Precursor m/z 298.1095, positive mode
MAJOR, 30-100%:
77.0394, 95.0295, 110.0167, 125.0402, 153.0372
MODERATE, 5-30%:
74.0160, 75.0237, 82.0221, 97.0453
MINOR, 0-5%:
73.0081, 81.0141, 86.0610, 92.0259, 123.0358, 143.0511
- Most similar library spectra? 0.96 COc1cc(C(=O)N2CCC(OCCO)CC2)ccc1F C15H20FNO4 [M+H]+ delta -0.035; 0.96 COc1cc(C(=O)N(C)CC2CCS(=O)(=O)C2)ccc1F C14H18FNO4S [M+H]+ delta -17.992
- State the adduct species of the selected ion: [M+H]+
- Possible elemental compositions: C14H16FNO5 (+3.3 ppm), C10H21ClN3O3P (+4.4 ppm), C9H19N3O6S (+9.3 ppm); 31 CHNOPSFCl formulas within 10 ppm
- what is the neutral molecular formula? C14H16FNO5
- Molecular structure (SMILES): COc1cc(C(=O)N2CCOCC2CC(=O)O)ccc1F
- Which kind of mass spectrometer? Bruker timsTOF Pro 2
- CE: 60 eV
- CCS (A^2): 163.9
